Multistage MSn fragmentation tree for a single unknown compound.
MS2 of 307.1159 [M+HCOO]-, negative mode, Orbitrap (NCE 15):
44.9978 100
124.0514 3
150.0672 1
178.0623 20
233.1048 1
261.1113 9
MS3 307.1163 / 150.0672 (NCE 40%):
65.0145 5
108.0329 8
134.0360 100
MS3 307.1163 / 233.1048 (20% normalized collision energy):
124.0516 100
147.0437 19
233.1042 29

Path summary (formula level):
C12H15N6O4-, minus C5H7N3O3 gives C7H8N3O-
{"formula": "C11H14N6O2", "smiles": "COc1ccnc(N2CC(O)(c3cnnn3C)C2)n1"}
